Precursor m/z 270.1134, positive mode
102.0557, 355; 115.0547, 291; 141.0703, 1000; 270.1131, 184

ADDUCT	[M+H]+
CANDIDATE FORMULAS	C9H21ClN3O2P (+0.5 ppm), C16H15NO3 (+3.5 ppm), C11H16ClN5O (+6.6 ppm), C13H19NO3S (-9.1 ppm); 21 CHNOPSFCl formulas within 10 ppm
FORMULA	C16H15NO3
FRAGMENTS	141.0703 C11H9+; 102.0557 C4H8NO2+
SMILES	O=C(Cc1cccc2ccccc12)N1CC(C(=O)O)C1
INSTRUMENT	Bruker timsTOF Pro 2
COLLISION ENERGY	20/40/60 eV combined
CCS	163.7
